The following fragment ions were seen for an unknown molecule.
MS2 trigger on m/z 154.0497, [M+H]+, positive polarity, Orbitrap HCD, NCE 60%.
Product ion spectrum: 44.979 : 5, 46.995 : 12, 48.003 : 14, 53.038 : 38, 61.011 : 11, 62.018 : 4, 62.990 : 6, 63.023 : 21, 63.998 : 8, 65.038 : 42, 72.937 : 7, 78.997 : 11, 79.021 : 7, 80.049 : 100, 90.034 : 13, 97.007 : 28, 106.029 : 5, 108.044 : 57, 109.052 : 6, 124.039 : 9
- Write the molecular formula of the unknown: C7H7NO3
- Can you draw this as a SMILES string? Nc1cc(C(=O)O)ccc1O
- Name: 3-Amino-4-hydroxybenzoic acid
